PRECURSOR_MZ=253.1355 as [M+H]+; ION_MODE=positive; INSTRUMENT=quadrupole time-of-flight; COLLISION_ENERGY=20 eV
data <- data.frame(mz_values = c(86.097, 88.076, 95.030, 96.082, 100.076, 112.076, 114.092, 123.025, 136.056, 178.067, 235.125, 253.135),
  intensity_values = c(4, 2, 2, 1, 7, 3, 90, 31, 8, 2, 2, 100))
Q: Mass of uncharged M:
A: 252.1274
Q: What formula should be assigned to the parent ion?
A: C13H18FN2O2+
Q: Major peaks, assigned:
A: 136.056 C8H7FN+, 123.025 C7H4FO+, 114.092 C6H12NO+, 100.076 C5H10NO+, 86.097 C5H12N+
Q: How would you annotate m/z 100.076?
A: C5H10NO+
Q: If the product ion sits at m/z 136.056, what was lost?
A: C5H11NO2
Q: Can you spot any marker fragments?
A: 100.076 = methylene-morpholinium
Q: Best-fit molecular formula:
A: C13H17FN2O2
Q: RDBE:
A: 6
Q: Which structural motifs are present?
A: amide; tertiary amine; benzene ring; morpholine; aryl fluoride
Q: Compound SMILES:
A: CN1CCOC(CNC(=O)c2cccc(F)c2)C1
